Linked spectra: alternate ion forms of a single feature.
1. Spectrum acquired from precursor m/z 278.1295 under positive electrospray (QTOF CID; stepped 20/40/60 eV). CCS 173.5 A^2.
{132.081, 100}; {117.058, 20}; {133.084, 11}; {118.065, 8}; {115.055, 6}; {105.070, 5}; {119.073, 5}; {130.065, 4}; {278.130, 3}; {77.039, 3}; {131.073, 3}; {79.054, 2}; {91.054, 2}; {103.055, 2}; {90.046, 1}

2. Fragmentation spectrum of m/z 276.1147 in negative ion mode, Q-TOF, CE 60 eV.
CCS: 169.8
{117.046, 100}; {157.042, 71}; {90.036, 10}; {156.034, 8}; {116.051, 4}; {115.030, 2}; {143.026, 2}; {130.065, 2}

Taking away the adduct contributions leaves 277.1222 from 278.1295 as [M+H]+, 277.1220 from 276.1147 as [M-H]-.
1. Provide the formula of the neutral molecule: C17H15N3O
2. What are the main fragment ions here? from the [M+H]+ precursor, 132.081 C9H10N+, 119.073 C8H9N+, 117.058 C8H7N+, 115.055 C9H7+, 105.070 C8H9+
3. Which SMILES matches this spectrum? N#Cc1cccc(NC(=O)CN2CCc3ccccc32)c1
